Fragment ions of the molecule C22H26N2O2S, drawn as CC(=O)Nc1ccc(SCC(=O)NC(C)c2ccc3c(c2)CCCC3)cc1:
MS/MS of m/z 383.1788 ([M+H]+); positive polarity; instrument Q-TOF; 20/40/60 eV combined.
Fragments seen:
159.117[100]
117.070[34]
208.043[12]
131.086[11]
225.070[7]
138.038[4]
136.076[4]
91.055[3]
115.055[3]
180.048[3]
94.065[2]
130.078[2]
